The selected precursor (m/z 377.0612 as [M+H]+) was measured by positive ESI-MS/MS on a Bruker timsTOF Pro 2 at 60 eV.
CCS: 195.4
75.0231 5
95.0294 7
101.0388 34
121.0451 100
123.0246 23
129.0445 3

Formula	C17H13FN2O5S
Precursor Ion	C17H14FN2O5S+
Fragments	95.0294 C6H4F+, 75.0231 C6H3+
Groups	ester; sulfonamide; benzene ring; aryl fluoride
Smiles	S(N)(=O)(=O)c1ccc(C(=O)OCc2ncc(-c3ccc(F)cc3)o2)cc1
